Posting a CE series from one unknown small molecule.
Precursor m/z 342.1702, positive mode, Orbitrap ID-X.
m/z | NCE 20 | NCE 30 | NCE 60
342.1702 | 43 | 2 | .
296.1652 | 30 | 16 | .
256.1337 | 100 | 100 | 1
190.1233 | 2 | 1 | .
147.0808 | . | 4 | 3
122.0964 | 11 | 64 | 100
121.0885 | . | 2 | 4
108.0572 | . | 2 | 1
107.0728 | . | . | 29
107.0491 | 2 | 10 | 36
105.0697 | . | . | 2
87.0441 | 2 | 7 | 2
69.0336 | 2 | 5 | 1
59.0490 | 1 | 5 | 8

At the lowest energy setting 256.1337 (C16H18NO2+) is the base peak; at the highest, 122.0964 (C8H12N+) is.
{"adduct": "[M+H]+", "fragments": "296.1652 C19H22NO2+; 256.1337 C16H18NO2+; 122.0964 C8H12N+; 107.0728 C7H9N+; 107.0491 C7H7O+", "formula": "C20H23NO4", "smiles": "Cc1cc(C)cc(NC(=O)Cc2ccc(OC(C)(C)C(=O)O)cc2)c1", "name": "Efaproxiral"}
